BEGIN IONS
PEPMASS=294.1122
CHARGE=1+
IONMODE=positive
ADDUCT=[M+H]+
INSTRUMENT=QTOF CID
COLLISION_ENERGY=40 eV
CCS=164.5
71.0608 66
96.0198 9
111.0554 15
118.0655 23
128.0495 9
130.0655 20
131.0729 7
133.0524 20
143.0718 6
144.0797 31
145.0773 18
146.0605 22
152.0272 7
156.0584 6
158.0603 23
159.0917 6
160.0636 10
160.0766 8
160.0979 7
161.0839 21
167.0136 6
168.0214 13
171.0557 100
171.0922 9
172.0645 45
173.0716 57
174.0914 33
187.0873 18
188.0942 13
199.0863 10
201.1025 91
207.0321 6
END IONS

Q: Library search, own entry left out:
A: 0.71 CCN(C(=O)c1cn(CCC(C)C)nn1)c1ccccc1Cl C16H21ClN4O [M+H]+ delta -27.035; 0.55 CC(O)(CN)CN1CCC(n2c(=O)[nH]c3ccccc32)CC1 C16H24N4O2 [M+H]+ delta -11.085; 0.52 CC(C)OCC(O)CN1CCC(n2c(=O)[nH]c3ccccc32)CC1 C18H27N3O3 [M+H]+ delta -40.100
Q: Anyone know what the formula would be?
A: C13H16ClN5O
Q: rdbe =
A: 8
Q: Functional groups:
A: amide, primary amine, benzene ring, aryl chloride
Q: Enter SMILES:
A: CCN(C(=O)c1cn(CCN)nn1)c1cccc(Cl)c1
